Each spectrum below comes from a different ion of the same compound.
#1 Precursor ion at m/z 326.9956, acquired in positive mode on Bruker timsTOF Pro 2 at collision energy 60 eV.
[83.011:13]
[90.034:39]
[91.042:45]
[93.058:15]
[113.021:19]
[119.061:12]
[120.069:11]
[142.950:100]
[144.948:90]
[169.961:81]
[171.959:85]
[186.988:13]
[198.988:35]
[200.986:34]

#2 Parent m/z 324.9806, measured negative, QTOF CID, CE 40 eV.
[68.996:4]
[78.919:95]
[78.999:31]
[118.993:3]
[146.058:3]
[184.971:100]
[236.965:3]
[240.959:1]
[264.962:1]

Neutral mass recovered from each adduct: 325.9883 from 326.9956 as [M+H]+; 325.9879 from 324.9806 as [M-H]-.
Q: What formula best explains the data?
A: C10H10BrF3N2O2
Q: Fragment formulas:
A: from the [M-H]- precursor, 236.965 C9H6BrN2O-; 184.971 C6H6BrN2-; 78.919 Br-; 68.996 CF3-
Q: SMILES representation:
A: Cc1nc(NC(=O)COCC(F)(F)F)ccc1Br
